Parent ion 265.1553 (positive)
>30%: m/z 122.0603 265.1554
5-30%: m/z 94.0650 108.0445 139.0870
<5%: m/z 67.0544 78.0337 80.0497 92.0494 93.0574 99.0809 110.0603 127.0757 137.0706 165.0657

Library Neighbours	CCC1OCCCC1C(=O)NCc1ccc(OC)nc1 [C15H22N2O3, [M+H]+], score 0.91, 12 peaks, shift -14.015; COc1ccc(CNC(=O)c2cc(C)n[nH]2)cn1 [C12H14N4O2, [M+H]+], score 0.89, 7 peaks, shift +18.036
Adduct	[M+H]+
Formula	C14H20N2O3
Precursor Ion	C14H21N2O3+
Fragments	165.0657 C8H9N2O2+, 139.0870 C7H11N2O+, 122.0603 C7H8NO+, 110.0603 C6H8NO+, 108.0445 C6H6NO+, 99.0809 C6H11O+, 94.0650 C6H8N+
Groups	amide; methoxy; pyridine
Smiles	COc1ccc(CNC(=O)C2CCCOC2C)cn1
Instrument	Bruker timsTOF Pro 2
Collision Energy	20/40/60 eV combined
Ccs	164.3
